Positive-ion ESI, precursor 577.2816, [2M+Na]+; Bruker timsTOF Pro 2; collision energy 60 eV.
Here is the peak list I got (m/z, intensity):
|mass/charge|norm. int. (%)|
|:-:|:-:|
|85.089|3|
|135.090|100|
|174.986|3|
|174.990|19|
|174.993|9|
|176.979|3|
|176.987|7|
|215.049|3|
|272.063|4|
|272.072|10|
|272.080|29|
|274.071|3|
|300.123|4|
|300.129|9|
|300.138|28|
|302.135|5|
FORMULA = C11H23N3O3S
GROUPS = amide, sulfonamide, piperidine
SMILES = CC(C)C(=O)NCCNS(=O)(=O)N1CCCCC1
